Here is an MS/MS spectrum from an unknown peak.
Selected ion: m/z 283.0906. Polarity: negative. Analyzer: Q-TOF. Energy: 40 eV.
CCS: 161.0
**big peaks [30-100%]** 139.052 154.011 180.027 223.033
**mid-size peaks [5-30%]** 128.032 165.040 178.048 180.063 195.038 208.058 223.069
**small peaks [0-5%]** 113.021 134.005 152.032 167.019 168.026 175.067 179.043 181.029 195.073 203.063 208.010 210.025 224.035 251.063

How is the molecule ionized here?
[M-H]-
Proposed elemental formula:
C13H14F2N2O3
2D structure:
COC(=O)N1CCCC1C(=O)Nc1ccc(F)c(F)c1
